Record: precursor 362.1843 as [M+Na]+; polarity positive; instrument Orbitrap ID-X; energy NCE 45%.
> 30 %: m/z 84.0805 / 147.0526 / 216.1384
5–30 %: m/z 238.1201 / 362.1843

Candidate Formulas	C20H25N3O2 (+1.2 ppm), C17H26FN3O3 (-2.2 ppm), C12H29N5O4S (+3.1 ppm), C19H30ClNO2 (-4.2 ppm); 14 CHNOPSFCl formulas within 5 ppm
Formula	C20H25N3O2
Smiles	Cc1cc(C)nc(OC2CCCN(C(=O)CCc3ccccc3)C2)n1
